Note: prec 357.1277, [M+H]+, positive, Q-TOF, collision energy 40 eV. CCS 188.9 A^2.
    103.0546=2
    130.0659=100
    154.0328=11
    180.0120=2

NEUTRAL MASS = 356.1195
FORMULA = C19H20N2O3S
PRECURSOR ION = C19H21N2O3S+
FRAGMENTS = 154.0328 C7H8NOS+; 130.0659 C9H8N+
DIAGNOSTIC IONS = 130.0659 = indolylmethyl (quinolinium)
SMILES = CCOC(=O)c1cc(CC)sc1NC(=O)Cc1c[nH]c2ccccc12
